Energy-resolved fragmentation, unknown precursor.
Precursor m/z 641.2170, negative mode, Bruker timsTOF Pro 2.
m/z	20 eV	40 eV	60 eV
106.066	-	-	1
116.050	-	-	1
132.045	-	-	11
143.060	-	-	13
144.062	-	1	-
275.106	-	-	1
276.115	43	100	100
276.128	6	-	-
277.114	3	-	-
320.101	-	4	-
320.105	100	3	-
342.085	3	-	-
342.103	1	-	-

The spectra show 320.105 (C18H14N3O3-) as the strongest signal at low energy, with 276.115 (C17H14N3O-) taking its place at high energy.
Q: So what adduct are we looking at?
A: [2M-H]-
Q: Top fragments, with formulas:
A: 320.105 C18H14N3O3-, 276.115 C17H14N3O-, 143.060 C9H7N2-, 132.045 C8H6NO-
Q: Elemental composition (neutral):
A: C18H15N3O3
Q: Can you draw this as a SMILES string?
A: O=C(O)Cc1cccc(NC(=O)c2ccc(-n3ccnc3)cc2)c1
